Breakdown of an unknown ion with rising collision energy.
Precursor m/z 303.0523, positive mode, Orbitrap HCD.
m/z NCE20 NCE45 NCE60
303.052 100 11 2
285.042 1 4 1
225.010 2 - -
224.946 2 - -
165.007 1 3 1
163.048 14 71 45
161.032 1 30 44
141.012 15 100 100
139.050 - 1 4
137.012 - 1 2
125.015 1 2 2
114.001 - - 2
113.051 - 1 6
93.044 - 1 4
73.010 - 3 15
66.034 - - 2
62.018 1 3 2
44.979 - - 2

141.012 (C5H5N2OS+) becomes the base peak at high energy, while 303.052 (C11H10F3N4OS+) holds that role at low energy.
ADDUCT: [M+H]+
FORMULA: C11H9F3N4OS
SMILES: Cc1nc(C(=O)Nc2ncc(C)s2)cc(C(F)(F)F)n1
NAME: 2-Methyl-N-(5-methyl-1,3-thiazol-2-yl)-6-(trifluoromethyl)pyrimidine-4-carboxamide
